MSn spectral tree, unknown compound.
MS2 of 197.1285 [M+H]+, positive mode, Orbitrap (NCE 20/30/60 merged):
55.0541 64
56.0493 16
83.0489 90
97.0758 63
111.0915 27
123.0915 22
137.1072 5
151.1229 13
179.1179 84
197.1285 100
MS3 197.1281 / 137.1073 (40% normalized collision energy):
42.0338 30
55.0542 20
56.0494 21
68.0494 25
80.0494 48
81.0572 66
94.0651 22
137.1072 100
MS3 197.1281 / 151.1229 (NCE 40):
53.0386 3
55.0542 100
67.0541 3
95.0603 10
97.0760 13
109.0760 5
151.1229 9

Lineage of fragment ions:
C10H17N2O2+, minus C2H4O2 gives C8H13N2+
C10H17N2O2+, minus CH2O2 gives C9H15N2+
Which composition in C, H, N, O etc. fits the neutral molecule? C10H16N2O2. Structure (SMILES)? Cc1cc(C)n(C(C)C(C)C(=O)O)n1.
